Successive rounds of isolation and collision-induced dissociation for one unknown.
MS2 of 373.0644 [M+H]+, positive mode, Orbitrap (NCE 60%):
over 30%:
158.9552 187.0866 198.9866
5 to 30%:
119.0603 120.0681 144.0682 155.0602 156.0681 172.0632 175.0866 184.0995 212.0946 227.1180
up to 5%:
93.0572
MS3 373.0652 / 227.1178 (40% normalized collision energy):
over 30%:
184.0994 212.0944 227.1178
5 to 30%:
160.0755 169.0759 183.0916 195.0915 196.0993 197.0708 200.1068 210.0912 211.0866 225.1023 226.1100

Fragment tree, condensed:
C17H18BrN4O+, minus C3H3BrN2 gives C14H15N2O+
Q: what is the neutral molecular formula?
C17H17BrN4O
Title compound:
4-{3-[(4-bromo-1H-pyrazol-1-yl)methyl]azetidin-1-yl}-6-methoxyquinoline
SMILES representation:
COc1ccc2nccc(N3CC(Cn4cc(Br)cn4)C3)c2c1
